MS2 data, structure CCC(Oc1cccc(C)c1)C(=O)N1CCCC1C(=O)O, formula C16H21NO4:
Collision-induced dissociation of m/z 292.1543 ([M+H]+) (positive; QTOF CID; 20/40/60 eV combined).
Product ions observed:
Peak m/z, Relative intensity
70.0667, 103
77.0399, 42
91.0554, 427
93.0712, 46
107.0501, 42
109.0658, 54
114.0558, 108
116.0712, 307
121.0657, 540
138.0921, 47
149.0971, 1000
156.1024, 25
184.0975, 56
185.1053, 27
246.1494, 54
292.1552, 159
